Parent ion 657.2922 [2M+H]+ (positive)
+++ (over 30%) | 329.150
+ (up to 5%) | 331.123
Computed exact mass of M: 328.1423
Anyone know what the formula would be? C18H20N2O4
Interpreted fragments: 329.150 C18H21N2O4+
functional_groups: carboxylic acid; amide; benzene ring; pyrrolidine
Give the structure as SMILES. CC(C)c1cc(C(=O)N2C(C(=O)O)CCC2c2ccccc2)no1
Instrument: Bruker timsTOF Pro 2
Collision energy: 20 eV
Collision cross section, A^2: 246.0
